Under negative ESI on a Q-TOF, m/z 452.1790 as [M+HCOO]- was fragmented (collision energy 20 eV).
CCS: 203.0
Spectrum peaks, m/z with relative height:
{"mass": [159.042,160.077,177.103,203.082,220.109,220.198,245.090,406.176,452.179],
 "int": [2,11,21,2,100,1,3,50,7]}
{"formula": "C21H24F3N3O2", "smiles": "CNC(=O)C(Cc1ccccc1)NC(=O)NC(C)Cc1ccc(C(F)(F)F)cc1"}
